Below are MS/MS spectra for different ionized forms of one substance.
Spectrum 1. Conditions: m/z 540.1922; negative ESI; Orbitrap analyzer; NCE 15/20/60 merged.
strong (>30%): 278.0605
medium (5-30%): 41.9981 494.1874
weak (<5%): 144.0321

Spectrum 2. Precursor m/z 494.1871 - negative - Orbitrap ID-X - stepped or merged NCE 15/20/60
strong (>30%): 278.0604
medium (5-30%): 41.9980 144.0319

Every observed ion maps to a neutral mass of 495.1940 from 540.1922 as [M+HCOO]-, 495.1944 from 494.1871 as [M-H]-.
1. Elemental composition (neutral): C25H29N5O4S
2. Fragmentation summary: from the [M-H]- precursor, 278.0604 C12H12N3O3S-; 41.9980 CNO-
3. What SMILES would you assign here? O=C(NCCCN1CCCc2ccccc21)c1nnc(-c2ccc(S(=O)(=O)N3CCCC3)cc2)o1
